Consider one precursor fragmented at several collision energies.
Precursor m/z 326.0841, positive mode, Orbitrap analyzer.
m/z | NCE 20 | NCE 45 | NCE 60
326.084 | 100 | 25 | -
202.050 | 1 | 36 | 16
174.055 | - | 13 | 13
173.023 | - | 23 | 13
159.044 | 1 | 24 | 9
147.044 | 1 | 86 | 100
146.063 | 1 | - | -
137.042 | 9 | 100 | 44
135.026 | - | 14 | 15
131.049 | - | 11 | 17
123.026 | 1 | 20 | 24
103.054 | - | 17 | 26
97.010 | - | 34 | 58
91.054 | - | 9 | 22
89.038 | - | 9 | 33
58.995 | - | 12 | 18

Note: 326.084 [C18H16NO3S+] is the top peak at low CE, replaced by 147.044 [C9H7O2+] once the energy is high.
{"adduct": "[M+H]+", "formula": "C18H15NO3S", "smiles": "O=C(c1cc(=O)c2ccccc2o1)N1CCC(c2cccs2)C1"}
